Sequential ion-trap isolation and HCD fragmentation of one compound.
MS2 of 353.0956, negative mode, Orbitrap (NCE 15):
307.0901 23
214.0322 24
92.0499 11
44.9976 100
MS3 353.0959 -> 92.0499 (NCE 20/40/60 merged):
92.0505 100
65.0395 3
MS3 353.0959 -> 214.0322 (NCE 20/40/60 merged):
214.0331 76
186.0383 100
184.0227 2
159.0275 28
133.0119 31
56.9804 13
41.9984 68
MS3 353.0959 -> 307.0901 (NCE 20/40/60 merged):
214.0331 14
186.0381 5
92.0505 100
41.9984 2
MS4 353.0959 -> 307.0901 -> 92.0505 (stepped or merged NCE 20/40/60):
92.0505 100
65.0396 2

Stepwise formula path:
C19H17N2O3S- -(C13H11NO3S)-> C6H6N-
C19H17N2O3S- -(C7H9NO2)-> C12H8NOS-
C19H17N2O3S- -(CH2O2)-> C18H15N2OS- -(C12H9NOS)-> C6H6N-
Ion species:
[M+HCOO]-
What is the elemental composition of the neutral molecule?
C18H16N2OS
Propose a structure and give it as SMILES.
c1cccc(NC(=O)NCc2ccccc2-c2ccsc2)c1
